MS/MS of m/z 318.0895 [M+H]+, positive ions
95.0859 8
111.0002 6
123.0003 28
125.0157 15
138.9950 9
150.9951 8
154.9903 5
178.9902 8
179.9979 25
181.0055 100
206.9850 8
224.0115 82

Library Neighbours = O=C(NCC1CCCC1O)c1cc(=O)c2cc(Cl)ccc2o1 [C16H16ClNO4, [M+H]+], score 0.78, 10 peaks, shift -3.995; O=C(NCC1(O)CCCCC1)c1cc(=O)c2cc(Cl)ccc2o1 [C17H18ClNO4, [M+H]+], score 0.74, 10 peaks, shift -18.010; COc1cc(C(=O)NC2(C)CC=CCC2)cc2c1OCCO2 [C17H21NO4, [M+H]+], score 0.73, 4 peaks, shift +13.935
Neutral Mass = 317.0819
Candidate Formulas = C10H16ClN7OS (-1.1 ppm), C17H16ClNO3 (+1.1 ppm), C14H17ClFNO4 (-2.5 ppm), C8H21ClN5O2PS (-6.3 ppm), C20H12FNO2 (-9.4 ppm); 62 CHNOPSFCl formulas within 10 ppm
Formula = C17H16ClNO3
Precursor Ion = C17H17ClNO3+
Diagnostic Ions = 125.0157 = chlorobenzyl
Smiles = O=C(NC(C1CC1)C1CC1)c1cc(=O)c2cc(Cl)ccc2o1
Instrument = Bruker timsTOF Pro 2
Collision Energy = 40 eV
Ccs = 179.3
